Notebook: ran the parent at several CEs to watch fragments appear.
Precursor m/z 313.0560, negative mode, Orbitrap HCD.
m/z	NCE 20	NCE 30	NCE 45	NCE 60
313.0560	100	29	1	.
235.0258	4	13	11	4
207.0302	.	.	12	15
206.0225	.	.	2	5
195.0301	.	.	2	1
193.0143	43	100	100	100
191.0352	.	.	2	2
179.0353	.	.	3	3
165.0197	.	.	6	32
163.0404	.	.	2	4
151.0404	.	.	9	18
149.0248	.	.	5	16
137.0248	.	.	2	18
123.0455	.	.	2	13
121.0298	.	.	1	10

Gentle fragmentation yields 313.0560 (C13H13O9-) as the main ion, while stronger fragmentation makes 193.0143 (C9H5O5-) the main ion.
Question: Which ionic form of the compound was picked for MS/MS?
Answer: [M-H]-
Question: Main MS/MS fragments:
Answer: 235.0258 C11H7O6-, 207.0302 C10H7O5-, 193.0143 C9H5O5-, 165.0197 C8H5O4-, 151.0404 C8H7O3-, 149.0248 C8H5O3-, 137.0248 C7H5O3-, 123.0455 C7H7O2-
Question: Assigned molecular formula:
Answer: C13H14O9
Question: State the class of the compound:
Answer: Benzenoids > Benzene and substituted derivatives
Question: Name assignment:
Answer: Norbergenin
Question: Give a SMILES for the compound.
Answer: O=C1OC2C(OC(CO)C(O)C2O)c2c1cc(O)c(O)c2O
